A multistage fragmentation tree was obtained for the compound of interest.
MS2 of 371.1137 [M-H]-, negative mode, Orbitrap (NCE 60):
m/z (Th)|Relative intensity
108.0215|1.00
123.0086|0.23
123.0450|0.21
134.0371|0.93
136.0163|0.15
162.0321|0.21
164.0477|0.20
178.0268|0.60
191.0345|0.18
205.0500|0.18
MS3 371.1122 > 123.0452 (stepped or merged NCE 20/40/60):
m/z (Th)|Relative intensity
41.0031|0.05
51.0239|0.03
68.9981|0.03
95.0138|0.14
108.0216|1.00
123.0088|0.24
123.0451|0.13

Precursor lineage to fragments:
C20H19O7- -(C13H12O5)-> C7H7O2-
Q: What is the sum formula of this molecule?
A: C20H20O7
Q: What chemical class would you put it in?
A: Dibenzylbutane lignans
Q: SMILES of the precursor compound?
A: COc1cc(C(=O)C2(C)OC2(C)C(=O)c2ccc(O)c(OC)c2)ccc1O
